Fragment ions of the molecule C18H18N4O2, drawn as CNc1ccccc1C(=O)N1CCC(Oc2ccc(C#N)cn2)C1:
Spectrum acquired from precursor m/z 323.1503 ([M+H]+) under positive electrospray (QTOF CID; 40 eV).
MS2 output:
strong (>30%): 134.0611
medium (5-30%): 116.0506 106.0662 91.0551 79.0547 77.0388
weak (<5%): 132.0449
